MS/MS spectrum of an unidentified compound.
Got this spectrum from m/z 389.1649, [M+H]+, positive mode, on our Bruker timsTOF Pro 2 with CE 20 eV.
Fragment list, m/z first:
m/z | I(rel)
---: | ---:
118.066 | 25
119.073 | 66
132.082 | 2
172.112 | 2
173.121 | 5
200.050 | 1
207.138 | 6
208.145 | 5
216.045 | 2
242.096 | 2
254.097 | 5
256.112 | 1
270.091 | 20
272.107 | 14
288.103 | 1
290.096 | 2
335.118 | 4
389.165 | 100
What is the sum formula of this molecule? C19H24N4O3S
Groups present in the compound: amide; aniline nitrogen; sulfonamide; benzene ring; pyrazole
Structure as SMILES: Cc1nn(CC(=O)NCC2CC2)c(C)c1S(=O)(=O)N1CCc2ccccc21
